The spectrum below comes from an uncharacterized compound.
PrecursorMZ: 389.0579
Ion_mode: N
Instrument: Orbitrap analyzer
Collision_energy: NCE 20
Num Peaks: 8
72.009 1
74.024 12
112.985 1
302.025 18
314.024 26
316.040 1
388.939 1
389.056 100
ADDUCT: [M-H]-
FORMULA: C18H16Cl2N4O2
RDBE: 12
CLASS: Organoheterocyclic compounds > Indoles and derivatives > Indoles
SMILES: C(=O)(CO)N1CCc2[nH]c3c(Cl)c(Cl)cc(-c4ccc(N)nc4)c3c2C1
